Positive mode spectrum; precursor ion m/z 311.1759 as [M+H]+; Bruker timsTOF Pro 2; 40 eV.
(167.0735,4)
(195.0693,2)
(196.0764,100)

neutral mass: 310.1681
formula: C19H22N2O2
fragments: 196.0764 C13H10NO+; 167.0735 C12H9N+
smiles: CC(NC(=O)c1ccccc1Nc1ccccc1)C1CCCO1
